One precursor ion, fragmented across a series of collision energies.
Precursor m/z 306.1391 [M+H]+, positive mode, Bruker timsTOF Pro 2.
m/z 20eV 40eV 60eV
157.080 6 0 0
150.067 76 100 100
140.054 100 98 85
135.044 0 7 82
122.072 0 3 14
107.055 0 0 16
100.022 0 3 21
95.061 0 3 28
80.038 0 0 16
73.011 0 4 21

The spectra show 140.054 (C7H10NS+) as the strongest signal at low energy, with 150.067 (C7H8N3O+) taking its place at high energy.
{"fragments": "150.067 C7H8N3O+; 140.054 C7H10NS+; 135.044 C6H5N3O+; 122.072 C6H8N3+; 100.022 C4H6NS+; 95.061 C5H7N2+; 80.038 C4H4N2+", "formula": "C14H19N5OS", "name": "1-(2-ethylpyrimidin-5-yl)-3-[2-(5-methyl-1,3-thiazol-2-yl)propan-2-yl]urea", "smiles": "CCc1ncc(NC(=O)NC(C)(C)c2ncc(C)s2)cn1"}
